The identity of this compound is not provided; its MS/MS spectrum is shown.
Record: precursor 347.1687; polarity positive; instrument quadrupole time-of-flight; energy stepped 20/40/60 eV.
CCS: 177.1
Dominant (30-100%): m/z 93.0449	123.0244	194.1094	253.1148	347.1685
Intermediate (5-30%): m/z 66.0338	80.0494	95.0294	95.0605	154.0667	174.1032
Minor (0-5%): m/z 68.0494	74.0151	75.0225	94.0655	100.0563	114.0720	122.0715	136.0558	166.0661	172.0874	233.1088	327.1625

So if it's [M+H]+, the molecule itself is 347.1687 - 1.0073 = 346.1614 Da.
Accurate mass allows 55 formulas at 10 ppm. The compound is C18H20F2N4O (+2.6 ppm, 10 rings plus double bonds).
Breaking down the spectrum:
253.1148 C13H15F2N2O+, loss of C5H6N2
194.1094 C10H13FN3+, loss of C8H8FNO
154.0667 C8H9FNO+, loss of C10H12FN3
123.0244 C7H4FO+, loss of C11H17FN4
95.0605 C5H7N2+, loss of C13H14F2N2O
95.0294 C6H4F+, loss of C12H17FN4O
93.0449 C5H5N2+, loss of C13H16F2N2O
80.0494 C5H6N+, loss of C13H15F2N3O
66.0338 C4H4N+, loss of C14H17F2N3O
Cleaved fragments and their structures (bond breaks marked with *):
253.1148 *N1CC(F)CC1CN(C)C(=O)c1ccccc1F
194.1094 *CC1CC(F)CN1Cc1cncnc1
154.0667 *N(C)C(=O)c1ccccc1F
123.0244 *C(=O)c1ccccc1F
The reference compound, C(c1cncnc1)N1CC(F)CC1CN(C)C(=O)c1ccccc1F, has the formula C18H20F2N4O.
